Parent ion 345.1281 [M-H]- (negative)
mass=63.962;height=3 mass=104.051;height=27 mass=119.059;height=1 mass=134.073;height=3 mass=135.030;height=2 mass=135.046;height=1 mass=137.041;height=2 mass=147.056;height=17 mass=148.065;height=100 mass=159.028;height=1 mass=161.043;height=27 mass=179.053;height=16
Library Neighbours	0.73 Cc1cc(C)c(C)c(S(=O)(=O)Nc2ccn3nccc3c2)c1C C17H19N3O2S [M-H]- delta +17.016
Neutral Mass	346.1351
Candidate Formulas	C18H22N2O3S (+0.8 ppm), C17H24ClFO4 (+1.9 ppm), C12H23N6O2PS (+3.7 ppm), C11H25ClFN4O3P (+4.9 ppm), C15H26N2O3S2 (-9.0 ppm); 76 CHNOPSFCl formulas within 10 ppm
Formula	C18H22N2O3S
Precursor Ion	C18H21N2O3S-
Groups	amide; aniline nitrogen; sulfonamide; benzene ring
Smiles	c1cc(CC)c(S(=O)(=O)Nc2ccc(CC(N)=O)cc2)c(CC)c1
Instrument	Bruker timsTOF Pro 2
Collision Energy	60 eV
Ccs	183.1
